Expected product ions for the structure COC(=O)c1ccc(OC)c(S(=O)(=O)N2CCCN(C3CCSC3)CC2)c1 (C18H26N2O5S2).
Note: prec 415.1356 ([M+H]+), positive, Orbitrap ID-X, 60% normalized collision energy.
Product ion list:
44.9791: I = 14
53.0382: I = 3
58.9947: I = 4
85.0102: I = 7
87.0258: I = 100
91.0538: I = 4
99.0912: I = 3
